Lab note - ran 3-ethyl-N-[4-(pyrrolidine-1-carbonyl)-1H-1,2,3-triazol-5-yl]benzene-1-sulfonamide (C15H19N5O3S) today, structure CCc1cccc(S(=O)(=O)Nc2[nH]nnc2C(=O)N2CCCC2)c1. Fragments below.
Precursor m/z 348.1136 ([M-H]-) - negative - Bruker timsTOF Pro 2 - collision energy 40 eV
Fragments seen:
63.9626:3 105.0708:26 121.0654:6 169.0329:100 184.0438:5 209.0389:29
